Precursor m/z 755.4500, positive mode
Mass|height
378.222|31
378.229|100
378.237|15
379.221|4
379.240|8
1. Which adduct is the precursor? [2M+H]+
2. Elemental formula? C22H27N5O
3. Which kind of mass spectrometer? Bruker timsTOF Pro 2
4. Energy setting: 20 eV
5. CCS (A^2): 288.6
